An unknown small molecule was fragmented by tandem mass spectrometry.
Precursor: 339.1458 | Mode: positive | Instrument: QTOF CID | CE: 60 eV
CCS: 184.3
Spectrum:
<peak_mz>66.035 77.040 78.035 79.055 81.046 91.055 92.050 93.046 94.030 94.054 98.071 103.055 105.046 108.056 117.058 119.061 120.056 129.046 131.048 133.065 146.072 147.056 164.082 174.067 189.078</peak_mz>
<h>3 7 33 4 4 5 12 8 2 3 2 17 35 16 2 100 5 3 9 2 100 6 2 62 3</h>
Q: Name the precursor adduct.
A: [M+H]+
Q: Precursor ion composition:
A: C18H19N4O3+
Q: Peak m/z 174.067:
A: C9H8N3O+
Q: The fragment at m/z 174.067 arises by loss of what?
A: C9H11NO2
Q: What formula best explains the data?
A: C18H18N4O3
Q: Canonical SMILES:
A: Cc1cc2ncc(C(=O)NCC(C(=O)O)c3ccccc3)c(C)n2n1
Q: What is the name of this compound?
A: 3-({2,7-dimethylpyrazolo[1,5-a]pyrimidin-6-yl}formamido)-2-phenylpropanoic acid
